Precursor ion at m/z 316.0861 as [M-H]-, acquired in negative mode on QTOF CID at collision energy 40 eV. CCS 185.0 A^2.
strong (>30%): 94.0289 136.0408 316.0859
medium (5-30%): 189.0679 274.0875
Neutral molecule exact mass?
317.0931
Deduce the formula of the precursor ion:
C16H15ClN3O2-
What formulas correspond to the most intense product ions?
136.0408 C7H6NO2-; 94.0289 C5H4NO-
Assignment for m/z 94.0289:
C5H4NO-
To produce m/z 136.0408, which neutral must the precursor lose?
C9H9ClN2
What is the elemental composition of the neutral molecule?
C16H16ClN3O2
Determine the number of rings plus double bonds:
10
Functional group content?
amide; phenol; aniline nitrogen; benzene ring; pyridine; piperazine; aryl chloride
What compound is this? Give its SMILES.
O=C(c1ccc(O)nc1)N1CCN(c2ccccc2Cl)CC1
